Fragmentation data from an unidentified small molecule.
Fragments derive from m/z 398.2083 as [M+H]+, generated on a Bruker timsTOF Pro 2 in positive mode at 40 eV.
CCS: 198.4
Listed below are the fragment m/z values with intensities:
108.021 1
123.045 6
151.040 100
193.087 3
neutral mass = 397.2002
precursor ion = C22H28N3O4+
fragments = 193.087 C11H13O3+, 151.040 C8H7O3+, 123.045 C7H7O2+
formula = C22H27N3O4
rdbe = 11
groups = amide, methoxy, benzene ring, pyridine, piperidine
smiles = COc1cc(C(=O)N2CCC(C(=O)Nc3ccccn3)CC2)ccc1OC(C)C
